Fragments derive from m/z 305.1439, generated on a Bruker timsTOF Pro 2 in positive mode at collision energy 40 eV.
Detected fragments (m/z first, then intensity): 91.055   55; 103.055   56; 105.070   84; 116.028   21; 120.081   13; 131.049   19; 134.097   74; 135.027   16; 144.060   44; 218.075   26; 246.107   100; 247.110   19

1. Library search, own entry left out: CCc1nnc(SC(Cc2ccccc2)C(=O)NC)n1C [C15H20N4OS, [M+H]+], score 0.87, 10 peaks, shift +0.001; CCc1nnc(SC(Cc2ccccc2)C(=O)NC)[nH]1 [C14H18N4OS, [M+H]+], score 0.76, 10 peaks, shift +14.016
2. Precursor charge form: [M+H]+
3. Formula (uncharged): C15H20N4OS
4. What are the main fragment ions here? 246.107 C13H16N3S+, 218.075 C11H12N3S+, 144.060 C5H10N3S+, 134.097 C9H12N+, 116.028 C3H6N3S+, 105.070 C8H9+, 103.055 C8H7+, 91.055 C7H7+
5. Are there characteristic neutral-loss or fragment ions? 91.055 = benzyl/tropylium
6. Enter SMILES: CCn1c(C)nnc1SC(Cc1ccccc1)C(=O)NC
